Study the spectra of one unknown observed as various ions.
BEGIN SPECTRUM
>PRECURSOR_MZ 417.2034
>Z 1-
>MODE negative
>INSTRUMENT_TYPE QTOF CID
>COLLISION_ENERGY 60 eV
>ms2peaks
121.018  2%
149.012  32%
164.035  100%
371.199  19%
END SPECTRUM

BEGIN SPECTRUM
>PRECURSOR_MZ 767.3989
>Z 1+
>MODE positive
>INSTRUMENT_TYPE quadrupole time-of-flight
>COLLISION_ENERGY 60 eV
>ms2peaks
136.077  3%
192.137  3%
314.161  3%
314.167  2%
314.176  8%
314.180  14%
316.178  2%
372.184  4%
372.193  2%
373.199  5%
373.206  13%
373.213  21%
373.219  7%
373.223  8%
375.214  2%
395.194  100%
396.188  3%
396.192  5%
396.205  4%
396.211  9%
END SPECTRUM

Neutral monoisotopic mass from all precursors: 372.2052 from 417.2034 as [M+HCOO]-; 372.2048 from 767.3989 as [2M+Na]+.
- Assigned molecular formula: C21H28N2O4
- Assign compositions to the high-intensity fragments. from the [2M+Na]+ precursor, 395.194 C21H28N2NaO4+; 314.176 C19H24NO3+; 136.077 C8H10NO+
- Structure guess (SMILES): COc1cc(NC(=O)C23CC4CC(CC(NC(C)=O)(C4)C2)C3)cc(OC)c1
